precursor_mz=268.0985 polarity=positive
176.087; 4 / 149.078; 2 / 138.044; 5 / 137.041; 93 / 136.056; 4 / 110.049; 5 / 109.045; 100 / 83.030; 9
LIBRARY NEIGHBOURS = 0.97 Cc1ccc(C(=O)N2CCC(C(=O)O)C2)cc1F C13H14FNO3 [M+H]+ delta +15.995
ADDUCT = [M+H]+
NEUTRAL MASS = 267.0907
CANDIDATE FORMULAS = C13H14FNO4 (+2.0 ppm), C9H19ClN3O2P (+3.3 ppm), C8H17N3O5S (+8.7 ppm); 20 CHNOPSFCl formulas within 10 ppm
FORMULA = C13H14FNO4
FRAGMENTS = 176.087 C11H11FN+; 137.041 C8H6FO+; 136.056 C8H7FN+; 109.045 C7H6F+
DIAGNOSTIC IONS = 109.045 = fluorobenzyl
SMILES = Cc1c(F)cccc1C(=O)NC1(C(=O)O)CCOC1
INSTRUMENT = Bruker timsTOF Pro 2
COLLISION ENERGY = 40 eV
CCS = 155.9
